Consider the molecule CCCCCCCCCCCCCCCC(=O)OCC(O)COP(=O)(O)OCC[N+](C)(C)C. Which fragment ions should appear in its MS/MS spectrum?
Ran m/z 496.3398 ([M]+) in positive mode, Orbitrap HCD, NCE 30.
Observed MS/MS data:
30-100%: 104.1067 [C5H14NO+], 184.0733 [C5H15NO4P+]
5-30%: 86.0962 [C5H12N+], 496.3402 [C24H51NO7P+]
0-5%: 478.3296 [C24H49NO6P+]
